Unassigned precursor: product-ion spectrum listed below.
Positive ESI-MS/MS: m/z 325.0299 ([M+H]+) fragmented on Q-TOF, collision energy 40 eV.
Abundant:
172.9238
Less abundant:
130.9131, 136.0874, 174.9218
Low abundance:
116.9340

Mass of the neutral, [M+H]+ basis: 325.0299 - 1.0073 = 324.0226 Da
The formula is C12H13BrN4O2 (+1.3 ppm, RDBE 8).
Proposed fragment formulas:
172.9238 C5H2BrO2+, loss of C7H12N4
136.0874 C7H10N3+, loss of C5H4BrNO2
116.9340 C3H2Br+, loss of C9H12N4O2
Identification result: 1-(2-bromofuran-3-carbonyl)-2-(1H-1,2,4-triazol-3-yl)piperidine (C12H13BrN4O2) with SMILES O=C(c1ccoc1Br)N1CCCCC1c1nc[nH]n1.
